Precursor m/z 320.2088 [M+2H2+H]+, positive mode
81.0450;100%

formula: C16H21N5O2
smiles: Cc1nnc(C2CCCN(C(=O)c3cc(C4CC4)[nH]n3)C2C)o1
instrument: Bruker timsTOF Pro 2
collision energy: 60 eV
ccs: 179.9
